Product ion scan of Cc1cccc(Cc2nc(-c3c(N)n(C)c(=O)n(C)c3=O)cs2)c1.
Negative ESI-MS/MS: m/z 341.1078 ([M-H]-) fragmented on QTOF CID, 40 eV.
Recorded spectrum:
195.011; 1000 / 95.992; 976 / 227.066; 699 / 153.013; 172 / 210.034; 129 /
341.107; 68 / 307.121; 57 / 292.096; 52 / 125.018; 52 / 136.053; 48 /
284.087; 35 / 98.007; 35 / 152.005; 26 / 94.984; 22 / 164.047; 21
Collision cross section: 186.5
